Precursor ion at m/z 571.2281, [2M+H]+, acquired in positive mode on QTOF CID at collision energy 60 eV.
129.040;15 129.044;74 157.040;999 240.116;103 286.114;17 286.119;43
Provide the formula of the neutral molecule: C15H15N3O3. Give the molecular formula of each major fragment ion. 286.119 C15H16N3O3+, 157.040 C9H5N2O+, 129.044 C8H5N2+. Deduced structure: CC1(C(=O)O)CCN(C(=O)c2ccc3nccnc3c2)C1.
